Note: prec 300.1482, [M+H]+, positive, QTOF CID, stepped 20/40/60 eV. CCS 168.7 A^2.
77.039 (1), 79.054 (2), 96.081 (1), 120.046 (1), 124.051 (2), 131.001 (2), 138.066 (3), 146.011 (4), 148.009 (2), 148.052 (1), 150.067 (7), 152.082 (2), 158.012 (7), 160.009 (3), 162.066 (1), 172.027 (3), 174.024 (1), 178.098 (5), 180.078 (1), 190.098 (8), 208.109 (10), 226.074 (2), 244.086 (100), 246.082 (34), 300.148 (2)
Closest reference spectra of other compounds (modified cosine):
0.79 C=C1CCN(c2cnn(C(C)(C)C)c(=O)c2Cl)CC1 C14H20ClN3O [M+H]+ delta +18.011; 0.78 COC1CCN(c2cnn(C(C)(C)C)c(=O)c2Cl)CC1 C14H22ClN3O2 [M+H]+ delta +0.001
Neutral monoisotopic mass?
299.1401
Formula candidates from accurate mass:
C14H22ClN3O2 (+2.9 ppm), C10H20F3N5S (+5.9 ppm), C11H22FNO7 (+9.7 ppm); 26 CHNOPSFCl formulas within 10 ppm
Elemental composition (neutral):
C14H22ClN3O2
Best-matching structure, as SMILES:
CC(C)(C)n1ncc(N2CCCC(CO)C2)c(Cl)c1=O
